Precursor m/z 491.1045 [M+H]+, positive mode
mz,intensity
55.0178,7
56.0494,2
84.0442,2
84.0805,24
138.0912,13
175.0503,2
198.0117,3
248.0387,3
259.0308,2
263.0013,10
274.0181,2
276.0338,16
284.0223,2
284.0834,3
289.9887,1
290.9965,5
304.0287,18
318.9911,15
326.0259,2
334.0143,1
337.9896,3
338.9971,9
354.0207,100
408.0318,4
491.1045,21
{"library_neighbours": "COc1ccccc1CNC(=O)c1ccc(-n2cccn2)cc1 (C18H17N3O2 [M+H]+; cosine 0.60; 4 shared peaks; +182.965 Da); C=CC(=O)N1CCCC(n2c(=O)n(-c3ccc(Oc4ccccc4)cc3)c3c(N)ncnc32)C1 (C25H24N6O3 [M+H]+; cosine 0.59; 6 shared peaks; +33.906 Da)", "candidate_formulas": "C23H21Cl2FN4O3 (-0.5 ppm), C13H21ClF2N8O6S (+2.2 ppm), C14H29Cl2FN2O9S (+3.5 ppm), C16H17F3N8O5S (-4.6 ppm); 255 CHNOPSFCl formulas within 5 ppm", "formula": "C23H21Cl2FN4O3", "smiles": "C=CC(=O)N1CCC(Oc2cc3c(Nc4ccc(Cl)c(Cl)c4F)ncnc3cc2OC)CC1", "name": "Poziotinib", "instrument": "Orbitrap ID-X, MSn scans merged into one pseudo-MS2", "collision_energy": "NCE 20/40/45/60 merged"}
